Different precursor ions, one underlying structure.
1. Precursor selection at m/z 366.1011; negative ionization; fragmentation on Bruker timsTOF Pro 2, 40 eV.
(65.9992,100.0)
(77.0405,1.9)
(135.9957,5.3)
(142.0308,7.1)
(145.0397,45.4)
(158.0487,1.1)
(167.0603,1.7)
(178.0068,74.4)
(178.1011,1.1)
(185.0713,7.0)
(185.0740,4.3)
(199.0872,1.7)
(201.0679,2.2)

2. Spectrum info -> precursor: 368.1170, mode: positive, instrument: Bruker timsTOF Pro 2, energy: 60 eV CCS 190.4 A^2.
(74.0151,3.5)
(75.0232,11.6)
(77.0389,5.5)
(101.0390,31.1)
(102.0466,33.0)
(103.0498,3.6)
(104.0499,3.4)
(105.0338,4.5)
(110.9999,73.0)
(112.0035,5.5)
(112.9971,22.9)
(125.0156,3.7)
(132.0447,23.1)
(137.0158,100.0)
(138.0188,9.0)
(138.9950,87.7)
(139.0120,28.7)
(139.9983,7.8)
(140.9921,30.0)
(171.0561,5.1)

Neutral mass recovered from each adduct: 367.1084 from 366.1011 as [M-H]-; 367.1097 from 368.1170 as [M+H]+.
Formula: C20H18ClN3O2
Fragments: from the [M+H]+ precursor, 171.0561 C10H7N2O+; 132.0447 C8H6NO+; 110.9999 C6H4Cl+; 77.0389 C6H5+; 75.0232 C6H3+
Smiles: c1(C(=O)NCC=C)ccccc1NCc1ncc(-c2ccccc2Cl)o1
